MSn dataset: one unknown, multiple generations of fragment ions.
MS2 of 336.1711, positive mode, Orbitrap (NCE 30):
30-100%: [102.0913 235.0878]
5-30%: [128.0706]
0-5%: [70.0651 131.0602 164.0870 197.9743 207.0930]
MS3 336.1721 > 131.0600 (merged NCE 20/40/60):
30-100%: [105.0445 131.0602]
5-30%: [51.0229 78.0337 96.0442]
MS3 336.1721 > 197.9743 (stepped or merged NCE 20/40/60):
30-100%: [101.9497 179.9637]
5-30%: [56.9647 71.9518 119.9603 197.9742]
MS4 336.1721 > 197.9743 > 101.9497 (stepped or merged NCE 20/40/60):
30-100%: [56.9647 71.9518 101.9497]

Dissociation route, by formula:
C17H23FN3O3+ -(C9H16FNO3)-> C8H7N2+
{"adduct": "[M+H]+", "formula": "C17H22FN3O3", "smiles": "O=C(NC1CCCN(c2ccccc2F)C1=O)N1CCCOCC1"}
